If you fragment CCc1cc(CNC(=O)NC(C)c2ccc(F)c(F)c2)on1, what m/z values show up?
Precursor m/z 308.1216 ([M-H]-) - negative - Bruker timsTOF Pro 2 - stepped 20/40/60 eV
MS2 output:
{308.1226, 30}
{211.0700, 11}
{182.0426, 56}
{167.0188, 20}
{125.0703, 11}
{113.0213, 100}
{96.0092, 61}
{93.0155, 19}
CCS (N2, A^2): 172.2
